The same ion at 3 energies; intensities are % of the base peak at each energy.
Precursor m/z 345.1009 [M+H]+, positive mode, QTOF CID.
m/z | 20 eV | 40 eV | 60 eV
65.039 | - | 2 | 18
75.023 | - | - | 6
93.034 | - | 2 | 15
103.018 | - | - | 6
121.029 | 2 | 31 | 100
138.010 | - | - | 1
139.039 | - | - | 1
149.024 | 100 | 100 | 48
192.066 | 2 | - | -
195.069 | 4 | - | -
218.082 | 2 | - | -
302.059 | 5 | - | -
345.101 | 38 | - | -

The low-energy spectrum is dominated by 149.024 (C8H5O3+), the high-energy spectrum by 121.029 (C7H5O2+).
- Peak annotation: 149.024 C8H5O3+; 121.029 C7H5O2+; 93.034 C6H5O+
- Neutral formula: C18H17ClN2O3
- Report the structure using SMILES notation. O=C(O)c1cccc(C(=O)N2CCN(c3cccc(Cl)c3)CC2)c1
